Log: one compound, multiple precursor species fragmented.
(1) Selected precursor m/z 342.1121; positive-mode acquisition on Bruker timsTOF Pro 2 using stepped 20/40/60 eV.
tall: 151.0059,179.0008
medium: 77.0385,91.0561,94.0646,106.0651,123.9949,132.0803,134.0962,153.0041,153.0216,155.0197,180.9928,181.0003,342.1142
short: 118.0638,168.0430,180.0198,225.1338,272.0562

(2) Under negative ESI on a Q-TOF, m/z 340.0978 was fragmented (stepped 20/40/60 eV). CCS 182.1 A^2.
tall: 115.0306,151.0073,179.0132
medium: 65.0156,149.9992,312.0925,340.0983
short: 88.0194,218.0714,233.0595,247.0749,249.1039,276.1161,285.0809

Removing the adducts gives 341.1048 from 342.1121 as [M+H]+, 341.1051 from 340.0978 as [M-H]-.
formula: C17H16ClN5O
fragments: from the [M-H]- precursor, 179.0132 C7H4ClN4-
smiles: c1cc(C(=O)Nc2ccccc2CCC)c(Cl)cc1-n1cnnn1
